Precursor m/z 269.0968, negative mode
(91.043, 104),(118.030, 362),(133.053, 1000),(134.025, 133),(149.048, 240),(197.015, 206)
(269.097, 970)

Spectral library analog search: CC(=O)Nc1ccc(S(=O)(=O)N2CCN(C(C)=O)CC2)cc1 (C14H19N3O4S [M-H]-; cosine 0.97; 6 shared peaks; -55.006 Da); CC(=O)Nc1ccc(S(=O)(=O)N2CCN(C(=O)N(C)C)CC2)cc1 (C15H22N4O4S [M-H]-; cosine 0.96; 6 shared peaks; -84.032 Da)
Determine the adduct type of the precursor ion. [M-H]-
Candidate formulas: C10H12F2N6O (0.0 ppm), C12H18N2O3S (+1.0 ppm), C10H23O4PS (-5.1 ppm), C12H15FN2O4 (+9.2 ppm), C14H16F2O3 (-9.9 ppm); 29 CHNOPSFCl formulas within 10 ppm
Which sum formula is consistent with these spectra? C12H18N2O3S
Any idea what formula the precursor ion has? C12H17N2O3S-
Can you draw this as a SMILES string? CCN(CC)S(=O)(=O)c1ccc(NC(C)=O)cc1
Compound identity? N-[4-(diethylsulfamoyl)phenyl]acetamide
Instrument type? Bruker timsTOF Pro 2
CE: stepped 20/40/60 eV
Collision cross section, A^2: 162.5
